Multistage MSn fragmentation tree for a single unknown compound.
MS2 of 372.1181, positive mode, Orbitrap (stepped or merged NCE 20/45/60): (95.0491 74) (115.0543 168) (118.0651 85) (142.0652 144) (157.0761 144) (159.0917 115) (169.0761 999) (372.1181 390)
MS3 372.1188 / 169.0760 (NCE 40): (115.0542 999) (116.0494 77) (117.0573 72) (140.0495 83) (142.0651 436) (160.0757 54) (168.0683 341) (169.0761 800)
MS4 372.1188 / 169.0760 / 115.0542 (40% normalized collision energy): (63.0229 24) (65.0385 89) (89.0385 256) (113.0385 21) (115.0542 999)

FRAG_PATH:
C17H13F3N7+, minus C6H4F3N5 gives C11H9N2+, minus C2H2N2 gives C9H7+
adduct: [M+H]+
formula: C17H12F3N7
smiles: FC(F)(F)c1nc(N2Cc3cnn(-c4ccccc4)c3C2)c2[nH]cnc2n1
